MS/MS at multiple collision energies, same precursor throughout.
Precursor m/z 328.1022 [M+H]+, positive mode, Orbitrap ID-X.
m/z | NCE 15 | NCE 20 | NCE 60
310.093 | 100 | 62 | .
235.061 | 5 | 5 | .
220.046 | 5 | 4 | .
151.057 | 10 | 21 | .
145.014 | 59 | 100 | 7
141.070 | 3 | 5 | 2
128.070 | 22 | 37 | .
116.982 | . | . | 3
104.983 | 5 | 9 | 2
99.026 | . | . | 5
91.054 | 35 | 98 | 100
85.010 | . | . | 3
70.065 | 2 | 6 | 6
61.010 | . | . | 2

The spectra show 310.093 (C15H20NO2S2+) as the strongest signal at low energy, with 91.054 (C7H7+) taking its place at high energy.
FRAGMENTS: 310.093 C15H20NO2S2+, 145.014 C6H9S2+, 128.070 C6H10NO2+, 91.054 C7H7+
FORMULA: C15H21NO3S2
SMILES: O=C(COCc1ccccc1)NCC1(O)CSCCSC1
